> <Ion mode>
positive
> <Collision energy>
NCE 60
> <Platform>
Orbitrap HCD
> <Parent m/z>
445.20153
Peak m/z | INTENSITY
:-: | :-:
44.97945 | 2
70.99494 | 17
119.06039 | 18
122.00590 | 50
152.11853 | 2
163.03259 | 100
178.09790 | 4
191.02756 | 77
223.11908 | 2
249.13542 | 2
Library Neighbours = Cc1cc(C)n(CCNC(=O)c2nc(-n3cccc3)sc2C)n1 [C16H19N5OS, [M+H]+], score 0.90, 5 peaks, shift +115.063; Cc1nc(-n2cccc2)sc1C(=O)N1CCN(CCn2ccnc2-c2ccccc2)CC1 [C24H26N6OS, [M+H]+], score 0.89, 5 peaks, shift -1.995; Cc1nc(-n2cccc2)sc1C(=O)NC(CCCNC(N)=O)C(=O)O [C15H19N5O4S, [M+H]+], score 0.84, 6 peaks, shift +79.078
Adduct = [M+H]+
Formula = C21H28N6O3S
Fragments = 191.02756 C9H7N2OS+, 178.09790 C9H12N3O+, 163.03259 C8H7N2S+
Smiles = CCn1c(C2CCN(C(=O)c3sc(-n4cccc4)nc3C)CC2)nn(CCOC)c1=O
